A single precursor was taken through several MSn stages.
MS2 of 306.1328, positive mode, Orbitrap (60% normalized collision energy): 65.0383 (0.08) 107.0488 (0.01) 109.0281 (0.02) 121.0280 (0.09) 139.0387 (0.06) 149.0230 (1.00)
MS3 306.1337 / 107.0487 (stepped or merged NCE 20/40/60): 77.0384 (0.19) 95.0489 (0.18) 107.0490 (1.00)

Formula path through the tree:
C16H20NO5+, minus C9H13NO4 gives C7H7O+
Adduct	[M+H]+
Formula	C16H19NO5
Smiles	CCOC(=O)C1CCN(C(=O)c2ccc3c(c2)OCO3)CC1
